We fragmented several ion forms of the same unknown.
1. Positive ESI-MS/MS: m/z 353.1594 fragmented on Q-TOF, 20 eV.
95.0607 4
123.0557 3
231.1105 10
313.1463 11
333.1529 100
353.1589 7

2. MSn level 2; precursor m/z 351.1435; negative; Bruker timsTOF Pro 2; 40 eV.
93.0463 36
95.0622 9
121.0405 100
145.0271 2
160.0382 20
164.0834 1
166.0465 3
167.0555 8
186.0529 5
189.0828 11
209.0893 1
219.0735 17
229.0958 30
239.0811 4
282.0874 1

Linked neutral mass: 352.1521 from 353.1594 as [M+H]+; 352.1508 from 351.1435 as [M-H]-
{"formula": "C17H19F3N4O", "fragments": "from the [M-H]- precursor, 229.0958 C11H12F3N2-, 219.0735 C12H9F2N2-, 160.0382 C7H5F3N-, 121.0405 C6H5N2O-, 93.0463 C5H5N2-", "smiles": "Cc1cc(CC(=O)N2CCN(c3ccc(C(F)(F)F)cc3)CC2)n[nH]1"}
